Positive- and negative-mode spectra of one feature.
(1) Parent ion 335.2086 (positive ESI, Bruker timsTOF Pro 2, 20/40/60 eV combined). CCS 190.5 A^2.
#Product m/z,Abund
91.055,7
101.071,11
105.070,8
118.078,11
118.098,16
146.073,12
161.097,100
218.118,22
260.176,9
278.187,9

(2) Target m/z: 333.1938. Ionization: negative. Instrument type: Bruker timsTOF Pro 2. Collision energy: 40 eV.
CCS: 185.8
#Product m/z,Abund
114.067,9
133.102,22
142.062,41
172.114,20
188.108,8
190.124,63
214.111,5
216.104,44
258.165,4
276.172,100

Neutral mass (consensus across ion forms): 334.2013 from 335.2086 as [M+H]+, 334.2011 from 333.1938 as [M-H]-
- Composition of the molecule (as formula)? C17H26N4O3
- Assigned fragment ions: from the [M-H]- precursor, 276.172 C15H22N3O2-; 216.104 C13H14NO2-; 190.124 C12H16NO-; 142.062 C5H8N3O2-; 133.102 C10H13-
- Assigned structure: CNC(=O)NCCNC(=O)CNC(=O)c1ccc(C(C)(C)C)cc1
